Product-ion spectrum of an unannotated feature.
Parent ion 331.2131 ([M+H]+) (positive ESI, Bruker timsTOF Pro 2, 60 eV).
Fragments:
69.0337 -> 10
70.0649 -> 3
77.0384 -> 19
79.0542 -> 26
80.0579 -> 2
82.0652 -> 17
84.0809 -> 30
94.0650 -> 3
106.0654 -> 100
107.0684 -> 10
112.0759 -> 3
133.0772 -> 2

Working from [M+H]+: M = 331.2131 - 1.0073 = 330.2058 Da.
Taking C18H26N4O2 from the 20 candidates at 10 ppm (+0.7 ppm error, RDBE 8).
My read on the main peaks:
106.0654 C7H8N+, loss of C11H19N3O2
94.0650 C6H8N+, loss of C12H19N3O2
84.0809 C5H10N+, loss of C13H17N3O2
82.0652 C5H8N+, loss of C13H19N3O2
77.0384 C6H5+, loss of C12H22N4O2
69.0337 C4H5O+, loss of C14H22N4O
Thus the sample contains N-{[1-(4,6-dimethylpyridine-2-carbonyl)azetidin-2-yl]methyl}-1-methylpyrrolidine-3-carboxamide (C18H26N4O2), drawn as C(NC(=O)C1CCN(C)C1)C1CCN1C(=O)c1cc(C)cc(C)n1.
